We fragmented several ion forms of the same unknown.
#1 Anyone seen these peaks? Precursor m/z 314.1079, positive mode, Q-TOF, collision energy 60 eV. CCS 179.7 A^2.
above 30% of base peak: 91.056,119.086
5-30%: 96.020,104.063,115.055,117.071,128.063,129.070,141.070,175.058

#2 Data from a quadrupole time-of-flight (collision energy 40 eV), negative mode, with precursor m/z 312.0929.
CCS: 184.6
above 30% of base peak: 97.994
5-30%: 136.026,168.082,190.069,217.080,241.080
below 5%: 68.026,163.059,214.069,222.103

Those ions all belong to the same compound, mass 313.1006 from 314.1079 as [M+H]+; 313.1002 from 312.0929 as [M-H]-.
Formula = C15H15N5OS
Fragments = from the [M-H]- precursor, 217.080 C12H13N2S-; 190.069 C11H12NS-; 97.994 C3H2N2S-; 68.026 C2H2N3-
Smiles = Cc1ccc(Cc2cnc(NC(=O)c3c[nH]nn3)s2)cc1C
Name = N-{5-[(3,4-dimethylphenyl)methyl]-1,3-thiazol-2-yl}-1H-1,2,3-triazole-4-carboxamide
